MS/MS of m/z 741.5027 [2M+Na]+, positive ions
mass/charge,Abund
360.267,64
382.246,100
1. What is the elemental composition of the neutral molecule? C21H33N3O2
2. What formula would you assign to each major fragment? 382.246 C21H33N3NaO2+
3. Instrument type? Bruker timsTOF Pro 2
4. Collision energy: 40 eV
5. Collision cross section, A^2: 277.2
